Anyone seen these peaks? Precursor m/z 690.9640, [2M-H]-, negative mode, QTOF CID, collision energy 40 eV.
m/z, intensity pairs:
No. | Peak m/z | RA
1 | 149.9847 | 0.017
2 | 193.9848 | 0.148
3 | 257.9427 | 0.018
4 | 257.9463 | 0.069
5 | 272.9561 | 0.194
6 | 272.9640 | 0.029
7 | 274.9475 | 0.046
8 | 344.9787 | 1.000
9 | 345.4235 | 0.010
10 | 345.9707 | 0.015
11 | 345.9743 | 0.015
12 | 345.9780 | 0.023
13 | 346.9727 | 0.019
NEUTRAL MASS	345.9849
FORMULA	C12H11ClN2O4S2
SMILES	CC(NS(=O)(=O)c1csc(-c2ccc(Cl)cc2)n1)C(=O)O
